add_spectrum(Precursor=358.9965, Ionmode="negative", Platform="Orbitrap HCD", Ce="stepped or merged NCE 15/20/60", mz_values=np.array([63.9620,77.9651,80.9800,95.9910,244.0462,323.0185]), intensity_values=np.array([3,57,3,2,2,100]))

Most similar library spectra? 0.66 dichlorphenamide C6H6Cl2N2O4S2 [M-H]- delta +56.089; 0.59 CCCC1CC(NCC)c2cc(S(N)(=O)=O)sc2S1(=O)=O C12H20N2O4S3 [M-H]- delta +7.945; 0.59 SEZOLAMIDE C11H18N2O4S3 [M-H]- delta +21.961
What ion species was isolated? [M+Cl]-
Anyone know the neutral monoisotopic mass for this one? 324.0272
What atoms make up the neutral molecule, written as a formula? C10H16N2O4S3
Parent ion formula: C10H16ClN2O4S3-
Note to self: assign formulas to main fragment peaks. 323.0185 C10H15N2O4S3-; 77.9651 NO2S-; 63.9620 O2S-
Any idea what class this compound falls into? Organoheterocyclic compounds > Thiophenes > 2,3,5-trisubstituted thiophenes
Functional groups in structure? sulfone, secondary amine, sulfonamide, thiophene
Q: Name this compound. dorzolamide
Best-matching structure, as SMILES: CCNC1CC(C)S(=O)(=O)c2sc(S(N)(=O)=O)cc21
